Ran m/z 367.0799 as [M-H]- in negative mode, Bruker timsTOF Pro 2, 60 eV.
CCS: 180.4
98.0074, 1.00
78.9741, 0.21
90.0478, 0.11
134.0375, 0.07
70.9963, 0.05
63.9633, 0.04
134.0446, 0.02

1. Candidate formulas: C8H20Cl2F2N8S (-1.4 ppm), C16H20N2O4S2 (+2.0 ppm), C15H16F4O6 (-3.1 ppm), C8H23Cl2N6O4P (-6.4 ppm); 153 CHNOPSFCl formulas within 10 ppm
2. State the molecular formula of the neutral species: C16H20N2O4S2
3. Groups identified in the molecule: carboxylic acid; sulfonamide; benzene ring; thiazole
4. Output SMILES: C(=O)(O)c1cccc(CS(=O)(=O)NC(C)(CC)c2nc(C)cs2)c1
5. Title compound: 3-({[2-(4-methyl-1,3-thiazol-2-yl)butan-2-yl]sulfamoyl}methyl)benzoic acid
